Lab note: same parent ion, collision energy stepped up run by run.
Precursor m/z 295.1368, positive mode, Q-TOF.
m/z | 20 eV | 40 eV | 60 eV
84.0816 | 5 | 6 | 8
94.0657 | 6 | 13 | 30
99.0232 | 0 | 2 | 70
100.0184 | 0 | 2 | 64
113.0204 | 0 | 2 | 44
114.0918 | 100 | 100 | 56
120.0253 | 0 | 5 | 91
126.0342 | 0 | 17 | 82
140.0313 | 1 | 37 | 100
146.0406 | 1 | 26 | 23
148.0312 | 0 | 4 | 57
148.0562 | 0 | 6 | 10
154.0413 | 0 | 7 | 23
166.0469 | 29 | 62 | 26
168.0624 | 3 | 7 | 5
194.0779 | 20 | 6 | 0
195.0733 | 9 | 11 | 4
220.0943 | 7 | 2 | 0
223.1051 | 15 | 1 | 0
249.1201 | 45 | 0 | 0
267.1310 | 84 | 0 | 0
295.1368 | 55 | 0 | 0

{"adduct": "[M+H]+", "fragments": "114.0918 C6H12NO+, 113.0204 C6H3F2+", "formula": "C14H16F2N4O", "smiles": "OC1CCN(Cc2cn(-c3c(F)cccc3F)nn2)CC1", "name": "1-{[1-(2,6-difluorophenyl)-1H-1,2,3-triazol-4-yl]methyl}piperidin-4-ol"}
